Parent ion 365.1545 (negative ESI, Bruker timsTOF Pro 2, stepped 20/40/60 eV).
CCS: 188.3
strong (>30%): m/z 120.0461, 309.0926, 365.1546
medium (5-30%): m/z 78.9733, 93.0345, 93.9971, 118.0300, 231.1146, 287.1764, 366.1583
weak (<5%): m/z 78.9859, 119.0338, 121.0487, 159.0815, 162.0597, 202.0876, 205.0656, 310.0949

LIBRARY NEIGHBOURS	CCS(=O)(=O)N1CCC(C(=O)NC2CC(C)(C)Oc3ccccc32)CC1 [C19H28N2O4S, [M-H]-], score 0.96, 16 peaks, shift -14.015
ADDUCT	[M-H]-
FORMULA	C18H26N2O4S
SMILES	CC1(C)CC(NC(=O)C2CCN(S(C)(=O)=O)CC2)c2ccccc2O1
